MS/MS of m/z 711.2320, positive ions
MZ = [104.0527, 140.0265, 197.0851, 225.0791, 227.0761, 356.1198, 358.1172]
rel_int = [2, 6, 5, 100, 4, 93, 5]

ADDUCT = [2M+H]+
FORMULA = C16H22ClN3O2S
PRECURSOR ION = C32H45Cl2N6O4S2+
FRAGMENTS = 225.0791 C11H14ClN2O+; 140.0265 C7H7ClN+
NAME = (2S)-2-amino-N-[1-(2-chlorophenyl)-2-oxopyrrolidin-3-yl]-N-methyl-4-(methylsulfanyl)butanamide
SMILES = CSCCC(N)C(=O)N(C)C1CCN(c2ccccc2Cl)C1=O
INSTRUMENT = Bruker timsTOF Pro 2
COLLISION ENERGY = stepped 20/40/60 eV
CCS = 250.6
